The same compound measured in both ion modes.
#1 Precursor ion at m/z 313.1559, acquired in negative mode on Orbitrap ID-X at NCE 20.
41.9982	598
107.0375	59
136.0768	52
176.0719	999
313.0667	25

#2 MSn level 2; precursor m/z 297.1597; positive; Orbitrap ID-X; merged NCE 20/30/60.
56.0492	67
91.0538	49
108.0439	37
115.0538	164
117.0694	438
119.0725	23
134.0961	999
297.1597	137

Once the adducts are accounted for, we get 314.1632 from 313.1559 as [M-H]-; 314.1630 from 297.1597 as [M+H-H2O]+.
Predicted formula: C18H22N2O3. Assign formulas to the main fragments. from the [M-H]- precursor, 176.0719 C10H10NO2-, 136.0768 C8H10NO-, 107.0375 C6H5NO-, 41.9982 CNO-. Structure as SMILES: CCOc1ccc(NC(=O)NCC(C)(O)c2ccccc2)cc1.
